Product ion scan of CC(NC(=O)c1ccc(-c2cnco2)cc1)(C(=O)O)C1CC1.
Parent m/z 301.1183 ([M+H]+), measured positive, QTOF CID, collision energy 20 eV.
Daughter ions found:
84.081 (7), 113.060 (2), 172.040 (100), 189.066 (16), 255.114 (6), 301.118 (17)
CCS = 170.2
